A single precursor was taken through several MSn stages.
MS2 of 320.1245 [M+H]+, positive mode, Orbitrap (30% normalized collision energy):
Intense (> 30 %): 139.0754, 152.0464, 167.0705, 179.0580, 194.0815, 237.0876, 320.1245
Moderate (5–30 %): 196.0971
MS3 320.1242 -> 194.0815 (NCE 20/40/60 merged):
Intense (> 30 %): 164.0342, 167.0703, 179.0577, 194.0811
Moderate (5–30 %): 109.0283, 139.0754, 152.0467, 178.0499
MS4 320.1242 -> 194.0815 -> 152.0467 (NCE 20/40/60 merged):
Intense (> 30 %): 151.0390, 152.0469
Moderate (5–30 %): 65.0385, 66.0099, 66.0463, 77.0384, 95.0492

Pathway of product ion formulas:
C15H18N3O5+ -(C5H6N2O2)-> C10H12NO3+ -(C2H4N)-> C8H8O3+
Which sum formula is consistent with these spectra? C15H17N3O5. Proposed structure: COc1cc(OC)c(OC)cc1C=NNC(=O)c1cc(C)on1.
